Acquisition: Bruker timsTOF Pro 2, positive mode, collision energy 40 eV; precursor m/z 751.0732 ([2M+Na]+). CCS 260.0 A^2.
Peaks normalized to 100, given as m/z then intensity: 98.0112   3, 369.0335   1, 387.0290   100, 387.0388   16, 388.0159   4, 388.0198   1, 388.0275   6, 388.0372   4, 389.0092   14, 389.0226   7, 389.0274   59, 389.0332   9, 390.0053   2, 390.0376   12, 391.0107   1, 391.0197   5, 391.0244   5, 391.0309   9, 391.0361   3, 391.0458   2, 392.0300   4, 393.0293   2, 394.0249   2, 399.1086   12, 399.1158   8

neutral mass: 364.0415
formula: C14H18Cl2N2O3S
